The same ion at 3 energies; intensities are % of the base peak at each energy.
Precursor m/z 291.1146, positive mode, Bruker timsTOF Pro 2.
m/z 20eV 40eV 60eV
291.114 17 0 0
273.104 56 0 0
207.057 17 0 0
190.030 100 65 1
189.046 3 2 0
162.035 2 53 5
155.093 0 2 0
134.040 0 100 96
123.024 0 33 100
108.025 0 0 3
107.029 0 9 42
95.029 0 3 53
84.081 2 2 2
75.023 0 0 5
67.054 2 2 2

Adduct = [M+H]+
Fragments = 273.104 C15H14FN2O2+, 207.057 C10H8FN2O2+, 190.030 C10H5FNO2+, 162.035 C9H5FNO+, 134.040 C8H5FN+, 95.029 C6H4F+
Formula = C15H15FN2O3
Smiles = O=C(NC1CCCC1O)c1ncoc1-c1ccc(F)cc1
